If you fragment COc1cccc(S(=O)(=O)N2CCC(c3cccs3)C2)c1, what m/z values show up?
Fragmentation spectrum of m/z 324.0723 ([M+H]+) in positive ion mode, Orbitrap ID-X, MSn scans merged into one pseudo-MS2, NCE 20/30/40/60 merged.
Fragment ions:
intense (>30%): 171.0109 [C7H7O3S+] 137.0418 [C8H9S+] 97.0106 [C5H5S+]
moderate (5-30%): 324.0715 [C15H18NO3S2+] 200.0373 [C8H10NO3S+] 125.0597 103.0542 95.0492 [C6H7O+] 92.0256 [C6H4O+] 91.0542 [C7H7+] 77.0385 [C6H5+] 64.0307 [C5H4+] 58.9950 53.0385 [C4H5+] 51.0229 [C4H3+]
